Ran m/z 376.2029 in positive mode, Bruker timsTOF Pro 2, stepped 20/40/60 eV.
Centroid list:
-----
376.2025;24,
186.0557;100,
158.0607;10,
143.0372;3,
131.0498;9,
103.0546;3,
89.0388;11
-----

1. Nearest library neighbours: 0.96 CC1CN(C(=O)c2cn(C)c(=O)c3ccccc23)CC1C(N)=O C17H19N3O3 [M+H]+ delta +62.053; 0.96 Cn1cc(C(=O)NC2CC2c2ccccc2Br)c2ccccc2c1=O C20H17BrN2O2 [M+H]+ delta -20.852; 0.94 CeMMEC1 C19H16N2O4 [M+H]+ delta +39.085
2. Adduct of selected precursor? [M+H]+
3. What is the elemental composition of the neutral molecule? C23H25N3O2
4. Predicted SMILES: Cn1cc(C(=O)N2CCCN(Cc3ccccc3)CC2)c2ccccc2c1=O
5. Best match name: 4-(4-benzyl-1,4-diazepane-1-carbonyl)-2-methyl-1,2-dihydroisoquinolin-1-one
